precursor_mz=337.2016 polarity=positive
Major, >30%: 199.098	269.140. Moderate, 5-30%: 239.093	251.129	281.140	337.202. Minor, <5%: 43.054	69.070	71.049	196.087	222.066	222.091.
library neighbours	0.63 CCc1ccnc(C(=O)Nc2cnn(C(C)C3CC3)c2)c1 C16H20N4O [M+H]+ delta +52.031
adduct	[M+H]+
neutral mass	336.1950
formula	C20H24N4O
rdbe	11
class	Aminoquinolines and derivatives
smiles	CCCc1nc(-c2cc3ccc(C)cc3nc2NC2CCCC2)no1
name	N-cyclopentyl-7-methyl-3-(5-propyl-1,2,4-oxadiazol-3-yl)quinolin-2-amine
instrument	Orbitrap ID-X
collision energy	45% (normalized)
